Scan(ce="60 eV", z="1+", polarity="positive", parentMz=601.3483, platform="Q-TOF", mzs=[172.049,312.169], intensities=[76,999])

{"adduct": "[2M+Na]+", "formula": "C16H23N3O2", "precursor_ion": "C32H46N6NaO4+", "smiles": "c1cc(-c2noc(C(CCC)CC(C)C)n2)c(=O)[nH]c1C"}
